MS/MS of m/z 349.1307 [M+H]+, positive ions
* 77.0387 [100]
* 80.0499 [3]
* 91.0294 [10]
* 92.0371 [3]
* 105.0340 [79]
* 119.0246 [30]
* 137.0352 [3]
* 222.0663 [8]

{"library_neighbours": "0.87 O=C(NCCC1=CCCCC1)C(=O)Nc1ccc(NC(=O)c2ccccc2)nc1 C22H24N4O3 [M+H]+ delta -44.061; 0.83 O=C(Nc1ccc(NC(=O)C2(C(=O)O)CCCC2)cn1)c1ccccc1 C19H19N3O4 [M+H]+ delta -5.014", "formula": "C19H16N4O3", "smiles": "O=C(Nc1ccc(NC(=O)c2cc(C3CC3)on2)cn1)c1ccccc1", "instrument": "Bruker timsTOF Pro 2", "collision_energy": "60 eV", "ccs": "192.1"}
